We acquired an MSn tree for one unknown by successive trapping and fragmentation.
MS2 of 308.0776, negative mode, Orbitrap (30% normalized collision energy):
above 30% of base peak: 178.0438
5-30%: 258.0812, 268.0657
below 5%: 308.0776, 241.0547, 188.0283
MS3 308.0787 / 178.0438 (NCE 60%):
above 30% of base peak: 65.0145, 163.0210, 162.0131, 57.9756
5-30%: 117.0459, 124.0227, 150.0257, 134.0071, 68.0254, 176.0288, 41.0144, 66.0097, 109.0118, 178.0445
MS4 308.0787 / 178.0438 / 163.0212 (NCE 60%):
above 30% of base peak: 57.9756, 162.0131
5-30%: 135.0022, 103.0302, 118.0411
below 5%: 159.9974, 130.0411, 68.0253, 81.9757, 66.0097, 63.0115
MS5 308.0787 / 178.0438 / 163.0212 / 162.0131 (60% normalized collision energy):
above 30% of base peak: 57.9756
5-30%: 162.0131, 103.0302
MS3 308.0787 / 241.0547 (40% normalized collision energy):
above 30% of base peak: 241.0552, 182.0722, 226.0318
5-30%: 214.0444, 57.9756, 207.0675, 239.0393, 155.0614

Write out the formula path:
C13H12F2N5S-, minus C5H4F2N2 gives C8H8N3S-, minus CH3 gives C7H5N3S-, minus H gives C7H4N3S-
C13H12F2N5S-, minus CH3F2N gives C12H9N4S-
adduct	[M-H]-
formula	C13H13F2N5S
smiles	c1(C)sc2ncnc(NCc3nccn3C(F)F)c2c1C
